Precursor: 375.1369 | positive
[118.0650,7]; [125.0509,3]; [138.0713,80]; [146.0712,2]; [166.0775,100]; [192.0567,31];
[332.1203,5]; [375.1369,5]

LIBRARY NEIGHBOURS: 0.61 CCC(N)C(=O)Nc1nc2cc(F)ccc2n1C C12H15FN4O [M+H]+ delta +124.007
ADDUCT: [M+H]+
NEUTRAL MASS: 374.1303
CANDIDATE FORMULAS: C13H23N6O3PS (+1.7 ppm), C17H16F2N6O2 (-1.8 ppm), C12H25ClFN4O4P (+2.7 ppm); 60 CHNOPSFCl formulas within 5 ppm
FORMULA: C17H16F2N6O2
FRAGMENTS: 138.0713 C8H9FN+; 125.0509 C6H6FN2+; 118.0650 C8H8N+
SMILES: Cc1nnnn1-c1cc(NC(=O)NCC(O)c2ccc(F)cc2)ccc1F
INSTRUMENT: Orbitrap ID-X
COLLISION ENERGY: NCE 20%
